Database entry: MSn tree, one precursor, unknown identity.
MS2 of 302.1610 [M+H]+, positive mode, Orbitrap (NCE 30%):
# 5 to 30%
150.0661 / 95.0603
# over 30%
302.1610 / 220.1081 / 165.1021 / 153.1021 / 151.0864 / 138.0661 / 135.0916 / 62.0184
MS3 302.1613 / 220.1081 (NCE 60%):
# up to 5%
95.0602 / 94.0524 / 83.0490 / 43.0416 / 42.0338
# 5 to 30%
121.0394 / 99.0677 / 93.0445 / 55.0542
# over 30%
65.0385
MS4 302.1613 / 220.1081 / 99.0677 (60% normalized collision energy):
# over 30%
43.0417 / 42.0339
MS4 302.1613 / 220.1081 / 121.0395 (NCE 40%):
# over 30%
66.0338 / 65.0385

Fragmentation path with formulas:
C15H20N5O2+, minus C4H6N2 gives C11H14N3O2+, minus C6H5N2O gives C5H9NO+
C15H20N5O2+, minus C4H6N2 gives C11H14N3O2+, minus C5H9NO gives C6H5N2O+
What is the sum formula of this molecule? C15H19N5O2. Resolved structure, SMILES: O=C(NCC1(c2cnn(C)c2)CCCO1)c1ccnnc1C.
